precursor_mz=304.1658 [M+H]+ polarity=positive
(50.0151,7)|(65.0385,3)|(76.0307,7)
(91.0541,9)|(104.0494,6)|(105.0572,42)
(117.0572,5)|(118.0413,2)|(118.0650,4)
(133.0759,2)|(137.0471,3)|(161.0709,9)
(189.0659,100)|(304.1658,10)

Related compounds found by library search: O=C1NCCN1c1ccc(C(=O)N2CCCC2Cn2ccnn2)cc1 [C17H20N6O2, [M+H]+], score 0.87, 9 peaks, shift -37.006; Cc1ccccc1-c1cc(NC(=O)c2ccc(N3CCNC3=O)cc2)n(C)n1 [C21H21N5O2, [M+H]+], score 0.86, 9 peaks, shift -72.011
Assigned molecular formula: C16H21N3O3
Determine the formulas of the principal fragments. 189.0659 C10H9N2O2+; 161.0709 C9H9N2O+; 118.0650 C8H8N+; 117.0572 C8H7N+; 105.0572 C7H7N+; 104.0494 C7H6N+; 76.0307 C6H4+; 50.0151 C4H2+
Putative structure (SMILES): CC1CCOCCN1C(=O)c1ccc(N2CCNC2=O)cc1
MS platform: Orbitrap ID-X, MSn scans merged into one pseudo-MS2
Collision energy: stepped or merged NCE 15/20/30/40/60
